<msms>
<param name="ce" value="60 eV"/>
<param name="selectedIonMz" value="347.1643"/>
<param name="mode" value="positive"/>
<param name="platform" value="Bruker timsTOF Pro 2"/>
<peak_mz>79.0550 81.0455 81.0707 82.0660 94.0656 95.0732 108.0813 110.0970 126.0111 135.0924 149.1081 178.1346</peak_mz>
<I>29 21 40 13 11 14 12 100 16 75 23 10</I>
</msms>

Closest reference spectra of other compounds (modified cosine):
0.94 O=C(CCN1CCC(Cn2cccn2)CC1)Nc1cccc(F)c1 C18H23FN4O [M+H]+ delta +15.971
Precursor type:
[M+H]+
Give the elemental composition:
C18H23ClN4O
Major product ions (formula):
149.1081 C9H13N2+, 135.0924 C8H11N2+, 110.0970 C7H12N+, 81.0707 C6H9+, 79.0550 C6H7+
Substructures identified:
amide, tertiary amine, benzene ring, piperidine, pyrazole, aryl chloride
Canonical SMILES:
O=C(CCN1CCC(Cn2cccn2)CC1)Nc1ccccc1Cl
Name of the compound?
N-(2-chlorophenyl)-3-{4-[(1H-pyrazol-1-yl)methyl]piperidin-1-yl}propanamide
